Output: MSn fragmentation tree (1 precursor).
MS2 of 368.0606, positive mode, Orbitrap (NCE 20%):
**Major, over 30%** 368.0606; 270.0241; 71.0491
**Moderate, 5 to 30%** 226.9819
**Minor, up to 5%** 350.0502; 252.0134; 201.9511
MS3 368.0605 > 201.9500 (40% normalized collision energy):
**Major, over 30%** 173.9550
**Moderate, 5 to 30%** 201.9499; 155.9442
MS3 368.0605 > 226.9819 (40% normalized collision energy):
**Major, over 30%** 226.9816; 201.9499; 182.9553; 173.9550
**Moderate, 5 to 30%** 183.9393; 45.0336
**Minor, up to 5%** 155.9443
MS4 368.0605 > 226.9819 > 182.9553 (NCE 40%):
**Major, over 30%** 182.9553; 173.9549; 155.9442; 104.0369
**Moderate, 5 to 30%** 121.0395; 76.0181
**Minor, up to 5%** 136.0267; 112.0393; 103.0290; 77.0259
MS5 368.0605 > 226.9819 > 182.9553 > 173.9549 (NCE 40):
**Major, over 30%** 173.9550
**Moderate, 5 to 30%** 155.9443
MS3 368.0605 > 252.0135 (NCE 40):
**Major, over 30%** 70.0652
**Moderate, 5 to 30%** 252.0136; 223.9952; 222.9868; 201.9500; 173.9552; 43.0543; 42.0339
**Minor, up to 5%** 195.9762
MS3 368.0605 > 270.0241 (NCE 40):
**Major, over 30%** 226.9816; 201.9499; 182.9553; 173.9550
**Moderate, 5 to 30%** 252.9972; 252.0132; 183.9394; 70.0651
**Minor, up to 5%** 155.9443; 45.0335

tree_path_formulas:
C15H19BrN3O3+ -(C7H11NO2)-> C8H8BrN2O+ -(C2H4O)-> C6H4BrN2+
C15H19BrN3O3+ -(C5H8O3)-> C10H11BrN3+
C15H19BrN3O3+ -(C5H6O2)-> C10H13BrN3O+
Adduct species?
[M+H]+
Formula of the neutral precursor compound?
C15H18BrN3O3
Structure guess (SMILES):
O=C(c1ccc(Br)cn1)N1CCN(C(=O)C2CCCO2)CC1
